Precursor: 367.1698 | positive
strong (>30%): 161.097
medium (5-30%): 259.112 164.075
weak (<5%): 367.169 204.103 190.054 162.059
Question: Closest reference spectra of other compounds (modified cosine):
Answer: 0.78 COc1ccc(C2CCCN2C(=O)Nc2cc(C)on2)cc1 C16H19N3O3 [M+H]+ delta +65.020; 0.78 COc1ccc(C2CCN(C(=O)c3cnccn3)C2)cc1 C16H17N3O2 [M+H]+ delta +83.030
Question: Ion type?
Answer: [M+H]+
Question: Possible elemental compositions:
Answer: C18H32ClFS2 (+2.0 ppm), C18H26N2O4S (+3.3 ppm), C20H27ClO4 (+7.5 ppm); 75 CHNOPSFCl formulas within 10 ppm
Question: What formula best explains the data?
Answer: C18H26N2O4S
Question: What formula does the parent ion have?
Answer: C18H27N2O4S+
Question: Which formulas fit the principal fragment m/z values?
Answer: 259.112 C11H19N2O3S+, 190.054 C7H12NO3S+, 164.075 C6H14NO2S+, 161.097 C11H13O+
Question: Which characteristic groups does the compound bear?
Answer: sulfone; methoxy; urea; benzene ring
Question: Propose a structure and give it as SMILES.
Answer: COc1ccc(C(NC(=O)N(CCS(C)(=O)=O)C2CC2)C2CC2)cc1
Question: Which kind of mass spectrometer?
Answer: Bruker timsTOF Pro 2
Question: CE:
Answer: 20 eV
Question: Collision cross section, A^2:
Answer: 185.5
